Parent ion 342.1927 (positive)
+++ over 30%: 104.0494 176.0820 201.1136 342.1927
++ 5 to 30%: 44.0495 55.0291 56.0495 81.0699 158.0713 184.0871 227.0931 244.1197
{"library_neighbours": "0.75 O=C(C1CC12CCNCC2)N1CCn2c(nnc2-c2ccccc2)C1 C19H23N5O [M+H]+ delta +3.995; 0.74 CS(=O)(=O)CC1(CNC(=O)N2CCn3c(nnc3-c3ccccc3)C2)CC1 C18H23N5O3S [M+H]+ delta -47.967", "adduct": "[M+H]+", "candidate_formulas": "C18H23N5O2 (+0.7 ppm), C15H27ClF3N3 (+2.5 ppm), C13H23F4N5O (+4.5 ppm), C17H27NO6 (+4.6 ppm); 16 CHNOPSFCl formulas within 5 ppm", "formula": "C18H23N5O2", "fragments": "201.1136 C11H13N4+; 104.0494 C7H6N+; 44.0495 C2H6N+", "groups": "alcohol, urea, benzene ring", "smiles": "O=C(NC1CCC(O)CC1)N1CCn2c(nnc2-c2ccccc2)C1", "instrument": "Orbitrap ID-X, MSn scans merged into one pseudo-MS2", "collision_energy": "NCE 20/40/45/60 merged"}
